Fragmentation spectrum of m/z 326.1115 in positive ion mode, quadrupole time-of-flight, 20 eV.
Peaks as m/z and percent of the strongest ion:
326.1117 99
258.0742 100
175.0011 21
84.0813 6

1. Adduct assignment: [M+H]+
2. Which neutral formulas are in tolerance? C7H16ClF4N7O (+0.4 ppm), C15H14F3N3O2 (+1.3 ppm), C8H19F3N3O5P (+8.6 ppm), C11H10F3N9 (+9.5 ppm); 60 CHNOPSFCl formulas within 10 ppm
3. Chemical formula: C15H14F3N3O2
4. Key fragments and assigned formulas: 258.0742 C12H11F3NO2+; 175.0011 C7H2F3O2+; 84.0813 C5H10N+
5. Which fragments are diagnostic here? 84.0813 = tetrahydropyridinium (piperidine type)
6. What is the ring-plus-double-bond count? 9
7. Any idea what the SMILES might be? O=C(c1cc(F)c(F)c(O)c1F)N1CCCC(n2cccn2)C1
8. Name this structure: 2,3,6-trifluoro-5-[3-(1H-pyrazol-1-yl)piperidine-1-carbonyl]phenol
